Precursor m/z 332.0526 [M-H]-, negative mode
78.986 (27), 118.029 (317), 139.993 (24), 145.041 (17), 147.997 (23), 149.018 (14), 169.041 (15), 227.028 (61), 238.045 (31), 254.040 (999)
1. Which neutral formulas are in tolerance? C10H15F4N3OS2 (+1.8 ppm), C15H15N3O2S2 (-2.1 ppm), C13H20NO3PS2 (-7.0 ppm), C9H17F2N3O4S2 (-8.9 ppm), C15H15ClF3NS (+9.9 ppm); 89 CHNOPSFCl formulas within 10 ppm
2. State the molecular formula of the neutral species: C15H15N3O2S2
3. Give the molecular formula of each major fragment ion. 238.045 C13H8N3S-
4. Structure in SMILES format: CC(Nc1ncnc2ccsc12)c1ccc(S(C)(=O)=O)cc1
5. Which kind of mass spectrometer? Bruker timsTOF Pro 2
6. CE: 60 eV
7. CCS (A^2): 180.0
